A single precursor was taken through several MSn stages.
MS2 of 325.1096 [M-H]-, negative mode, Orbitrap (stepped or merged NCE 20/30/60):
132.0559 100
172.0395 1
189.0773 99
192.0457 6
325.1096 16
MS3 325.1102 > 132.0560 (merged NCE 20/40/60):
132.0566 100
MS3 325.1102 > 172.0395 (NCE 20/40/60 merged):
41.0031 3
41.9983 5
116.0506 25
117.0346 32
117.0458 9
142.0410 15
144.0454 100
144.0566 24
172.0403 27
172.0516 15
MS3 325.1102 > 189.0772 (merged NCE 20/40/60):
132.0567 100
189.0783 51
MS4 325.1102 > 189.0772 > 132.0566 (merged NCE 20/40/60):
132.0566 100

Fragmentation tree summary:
C17H14FN4O2- -(C10H8FNO2)-> C7H6N3-
C17H14FN4O2- -(C7H8FN3)-> C10H6NO2-
C17H14FN4O2- -(C8H5FO)-> C9H9N4O- -(C2H3NO)-> C7H6N3-
{"formula": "C17H15FN4O2", "smiles": "O=C(Cc1ccccc1F)NCC(=O)Nc1nc2ccccc2[nH]1", "name": "N-{[(1H-1,3-BENZODIAZOL-2-YL)CARBAMOYL]METHYL}-2-(2-FLUOROPHENYL)ACETAMIDE"}
